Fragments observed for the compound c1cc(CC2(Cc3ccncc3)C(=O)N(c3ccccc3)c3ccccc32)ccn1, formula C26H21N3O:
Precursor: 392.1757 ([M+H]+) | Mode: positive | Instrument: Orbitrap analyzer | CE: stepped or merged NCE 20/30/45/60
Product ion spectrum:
392.1756[67] 300.1256[51] 299.1177[21] 272.1302[10] 271.1225[66] 222.0910[9] 207.0220[9] 195.0913[3] 180.0804[2] 93.0569[100]
92.0491[2] 79.0412[11]
